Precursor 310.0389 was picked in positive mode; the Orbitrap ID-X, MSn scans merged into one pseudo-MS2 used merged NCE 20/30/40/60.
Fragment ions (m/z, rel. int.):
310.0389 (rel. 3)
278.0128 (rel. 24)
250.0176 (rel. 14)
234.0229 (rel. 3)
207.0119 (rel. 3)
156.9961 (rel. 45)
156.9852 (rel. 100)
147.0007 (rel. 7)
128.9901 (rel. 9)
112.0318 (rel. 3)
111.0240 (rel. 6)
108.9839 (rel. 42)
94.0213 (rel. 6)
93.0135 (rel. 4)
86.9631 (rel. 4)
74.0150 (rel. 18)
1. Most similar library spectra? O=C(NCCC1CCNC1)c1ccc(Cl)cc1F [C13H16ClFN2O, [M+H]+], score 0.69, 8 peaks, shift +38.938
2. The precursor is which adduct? [M+H]+
3. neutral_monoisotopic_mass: 309.0316
4. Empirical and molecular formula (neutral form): C13H9ClFN3O3
5. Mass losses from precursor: CH4O (methanol) to 278.0128
6. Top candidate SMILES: COC(=O)c1nccnc1NC(=O)c1cc(Cl)ccc1F
